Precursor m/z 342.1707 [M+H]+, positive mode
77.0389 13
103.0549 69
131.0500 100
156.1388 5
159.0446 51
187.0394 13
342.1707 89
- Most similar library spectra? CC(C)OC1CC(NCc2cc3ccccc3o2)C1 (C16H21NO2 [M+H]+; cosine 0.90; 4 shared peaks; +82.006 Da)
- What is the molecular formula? C20H23NO4
- Composition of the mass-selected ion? C20H24NO4+
- Which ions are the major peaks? 187.0394 C11H7O3+; 159.0446 C10H7O2+; 131.0500 C9H7O+; 103.0549 C8H7+; 77.0389 C6H5+
- Proper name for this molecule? 4-methyl-3-[4-(oxolan-3-yl)piperidine-1-carbonyl]-1H-isochromen-1-one
- Molecular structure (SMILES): Cc1c(C(=O)N2CCC(C3CCOC3)CC2)oc(=O)c2ccccc12
- MS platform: Bruker timsTOF Pro 2
- Which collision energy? 20/40/60 eV combined
- Collision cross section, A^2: 185.3
